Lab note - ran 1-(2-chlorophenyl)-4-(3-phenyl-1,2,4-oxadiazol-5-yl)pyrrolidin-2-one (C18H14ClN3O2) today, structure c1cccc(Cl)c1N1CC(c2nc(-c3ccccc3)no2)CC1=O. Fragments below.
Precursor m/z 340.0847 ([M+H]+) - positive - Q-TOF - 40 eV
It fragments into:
119.0606 [9] 130.0657 [22] 131.0729 [17] 138.0111 [37] 140.0265 [100] 159.0682 [8] 166.0423 [23] 194.0373 [51]
Collision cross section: 179.7
